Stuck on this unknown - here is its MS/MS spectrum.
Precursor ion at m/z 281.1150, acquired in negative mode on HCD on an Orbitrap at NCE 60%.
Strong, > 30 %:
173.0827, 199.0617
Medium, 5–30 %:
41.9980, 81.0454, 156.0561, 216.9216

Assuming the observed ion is [M-H]-, M is 281.1150 + 1.0073 = 282.1223 Da.
Within 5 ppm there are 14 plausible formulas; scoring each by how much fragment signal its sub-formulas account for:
C10H19FN2O6 -1.6 ppm, 57%
C14H14N6O -2.2 ppm, 92%
C11H23FN2OS2 -4.6 ppm, 57%
Of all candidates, C14H14N6O explains the product ions best (-2.2 ppm, RDBE 11).
MS2 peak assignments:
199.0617 C10H7N4O-, loss of C4H6N2
173.0827 C9H9N4-, loss of C5H4N2O
156.0561 C9H6N3-, loss of C5H7N3O
81.0454 C4H5N2-, loss of C10H8N4O
41.9980 CNO-, loss of C13H13N5; cyanate
Fragments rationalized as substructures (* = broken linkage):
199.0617 *C(=O)Nc1cccc(-c2n[nH]c(C)n2)c1
173.0827 *Nc1cccc(-c2n[nH]c(C)n2)c1
156.0561 *c1cccc(-c2n[nH]c(C)n2)c1
81.0454 *c1cnn(C)c1
The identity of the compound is Cc1nc(-c2cccc(NC(=O)c3cnn(C)c3)c2)n[nH]1, formula C14H14N6O.
